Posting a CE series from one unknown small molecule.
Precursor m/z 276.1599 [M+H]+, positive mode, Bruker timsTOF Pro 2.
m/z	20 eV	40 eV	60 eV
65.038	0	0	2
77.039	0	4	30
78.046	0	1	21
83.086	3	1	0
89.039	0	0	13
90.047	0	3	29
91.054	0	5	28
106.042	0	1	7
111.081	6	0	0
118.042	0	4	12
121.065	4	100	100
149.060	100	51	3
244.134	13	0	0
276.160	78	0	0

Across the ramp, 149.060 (C9H9O2+) is the base peak at the low end and 121.065 (C8H9O+) at the high end.
Fragments	244.134 C15H18NO2+; 149.060 C9H9O2+; 121.065 C8H9O+; 118.042 C8H6O+; 91.054 C7H7+; 90.047 C7H6+; 89.039 C7H5+; 78.046 C6H6+
Formula	C16H21NO3
Smiles	COC(=O)c1ccc(CNC(=O)CC2CCCC2)cc1
